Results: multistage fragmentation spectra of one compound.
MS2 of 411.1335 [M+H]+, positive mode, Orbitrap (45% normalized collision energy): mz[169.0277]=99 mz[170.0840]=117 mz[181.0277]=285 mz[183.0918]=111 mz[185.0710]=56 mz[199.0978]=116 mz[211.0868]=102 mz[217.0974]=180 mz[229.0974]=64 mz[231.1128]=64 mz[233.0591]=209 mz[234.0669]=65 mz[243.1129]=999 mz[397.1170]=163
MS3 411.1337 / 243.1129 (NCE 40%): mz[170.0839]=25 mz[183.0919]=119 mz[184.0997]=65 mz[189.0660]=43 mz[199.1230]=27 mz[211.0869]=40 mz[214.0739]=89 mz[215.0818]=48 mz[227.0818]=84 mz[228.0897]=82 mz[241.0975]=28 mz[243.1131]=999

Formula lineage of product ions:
C20H20ClN6O2+, minus C6H5ClN4 gives C14H15N2O2+
What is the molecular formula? C20H19ClN6O2
Please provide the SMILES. COC(=O)c1ccc2nc(C3CCN(c4ncnc5[nH]cc(Cl)c45)CC3)[nH]c2c1
